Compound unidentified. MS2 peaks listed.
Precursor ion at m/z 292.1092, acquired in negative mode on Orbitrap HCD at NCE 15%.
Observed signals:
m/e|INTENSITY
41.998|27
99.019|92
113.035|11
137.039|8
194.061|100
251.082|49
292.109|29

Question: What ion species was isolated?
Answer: [M-H]-
Question: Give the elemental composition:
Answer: C14H16FN3O3
Question: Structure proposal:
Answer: Cc1nocc1NC(=O)NCC(C)(O)c1ccc(F)cc1
